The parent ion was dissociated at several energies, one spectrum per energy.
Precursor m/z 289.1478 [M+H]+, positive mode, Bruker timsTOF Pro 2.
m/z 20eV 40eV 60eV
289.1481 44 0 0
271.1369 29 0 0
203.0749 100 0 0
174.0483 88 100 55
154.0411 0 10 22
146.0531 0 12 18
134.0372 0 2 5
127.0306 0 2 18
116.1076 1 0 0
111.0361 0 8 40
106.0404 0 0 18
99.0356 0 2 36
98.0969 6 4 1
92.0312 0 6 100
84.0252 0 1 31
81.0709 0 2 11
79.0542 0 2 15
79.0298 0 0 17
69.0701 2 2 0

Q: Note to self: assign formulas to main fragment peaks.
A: 271.1369 C12H17F2N4O+, 203.0749 C7H9F2N4O+, 174.0483 C6H6F2N3O+, 154.0411 C6H5FN3O+, 146.0531 C5H6F2N3+, 106.0404 C5H4N3+, 81.0709 C6H9+, 79.0542 C6H7+
Q: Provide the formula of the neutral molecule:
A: C12H18F2N4O2
Q: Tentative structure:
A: CC(C)(O)C1CN(C(=O)Nc2cnn(CC(F)F)c2)C1
